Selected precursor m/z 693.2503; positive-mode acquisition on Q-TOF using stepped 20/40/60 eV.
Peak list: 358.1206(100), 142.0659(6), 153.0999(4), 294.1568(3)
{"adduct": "[2M+Na]+", "neutral_mass": "335.1304", "formula": "C16H21N3O3S", "rdbe": "8", "smiles": "CC(C)CN(CC(N)=O)S(=O)(=O)Cc1cccc2cccnc12"}
